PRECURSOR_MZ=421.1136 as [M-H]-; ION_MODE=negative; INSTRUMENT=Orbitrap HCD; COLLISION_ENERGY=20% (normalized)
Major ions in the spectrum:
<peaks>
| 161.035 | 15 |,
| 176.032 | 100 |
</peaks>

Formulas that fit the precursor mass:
C19H17F3N4O4 (+1.6 ppm), C17H19F5N4OS (+2.1 ppm), C14H31O8PS2 (+2.6 ppm), C13H27FN2O8S2 (+3.8 ppm); 115 CHNOPSFCl formulas within 5 ppm
Molecular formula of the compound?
C19H17F3N4O4
Structure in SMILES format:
O=C(NCCCn1nc(-c2ccco2)ccc1=O)Nc1ccc(OC(F)(F)F)cc1
